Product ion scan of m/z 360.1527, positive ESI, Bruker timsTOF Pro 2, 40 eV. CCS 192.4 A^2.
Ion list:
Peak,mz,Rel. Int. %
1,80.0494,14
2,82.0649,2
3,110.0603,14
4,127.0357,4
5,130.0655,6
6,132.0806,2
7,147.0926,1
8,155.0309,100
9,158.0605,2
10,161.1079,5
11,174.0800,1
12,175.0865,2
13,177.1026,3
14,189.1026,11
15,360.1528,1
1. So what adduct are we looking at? [M+H]+
2. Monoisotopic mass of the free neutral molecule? 359.1445
3. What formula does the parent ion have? C19H20F2N3O2+
4. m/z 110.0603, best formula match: C6H8NO+
5. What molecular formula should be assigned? C19H19F2N3O2
6. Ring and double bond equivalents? 11
7. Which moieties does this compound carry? amide; lactam; benzene ring; pyridine; aryl fluoride
8. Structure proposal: Fc1cc(F)c(C(=O)NCC2CC(=O)N(C)C2c2ccncc2)cc1C
